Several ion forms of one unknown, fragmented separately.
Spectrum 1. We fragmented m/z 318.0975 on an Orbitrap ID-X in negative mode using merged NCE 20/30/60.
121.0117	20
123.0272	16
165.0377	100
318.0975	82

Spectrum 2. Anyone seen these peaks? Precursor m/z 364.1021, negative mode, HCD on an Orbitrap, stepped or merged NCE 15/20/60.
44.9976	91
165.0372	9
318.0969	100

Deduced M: 319.1048 from 318.0975 as [M-H]-; 319.1039 from 364.1021 as [M+HCOO]-.
MolecularFormula:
C17H18FNO2S
Fragmentation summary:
from the [M-H]- precursor, 165.0377 C9H9OS-, 123.0272 C7H7S-, 121.0117 C7H5S-
Propose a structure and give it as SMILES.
O=C(NCc1ccc(F)cc1)C1(c2cccs2)CCOCC1
